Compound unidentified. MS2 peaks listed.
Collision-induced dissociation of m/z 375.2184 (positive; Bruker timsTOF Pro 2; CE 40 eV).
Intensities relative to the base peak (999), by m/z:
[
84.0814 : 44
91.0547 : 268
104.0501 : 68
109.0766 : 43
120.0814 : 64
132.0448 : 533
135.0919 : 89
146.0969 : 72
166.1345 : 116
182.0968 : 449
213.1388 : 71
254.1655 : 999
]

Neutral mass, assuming [M+H]+: 375.2184 - 1.0073 = 374.2111 Da.
53 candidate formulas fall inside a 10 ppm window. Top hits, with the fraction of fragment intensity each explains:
C23H26N4O +1.2 ppm, 100%
C20H27FN4O2 -1.8 ppm, 100%
C13H24F2N10O +2.3 ppm, 100%
Equal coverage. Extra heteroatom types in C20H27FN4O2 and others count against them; C23H26N4O stands (+1.2 ppm, RDBE 13).
Breaking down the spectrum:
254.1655 C16H20N3+, loss of C7H7NO
182.0968 C13H12N+, loss of C10H15N3O
166.1345 C9H16N3+, loss of C14H11NO
146.0969 C10H12N+, loss of C13H15N3O
135.0919 C8H11N2+, loss of C15H16N2O
132.0448 C8H6NO+, loss of C15H21N3
91.0547 C7H7+, loss of C16H20N4O; benzyl/tropylium
Structural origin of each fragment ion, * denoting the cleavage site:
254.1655 *C(c1ccccc1)N1CCC(c2cnn(C)c2)CC1
166.1345 *N1CCC(c2cnn(C)c2)CC1
91.0547 *C(*)c1ccccc1
In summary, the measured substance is Cn1cc(C2CCN(C(C(=O)Nc3ccccc3)c3ccccc3)CC2)cn1, of composition C23H26N4O.
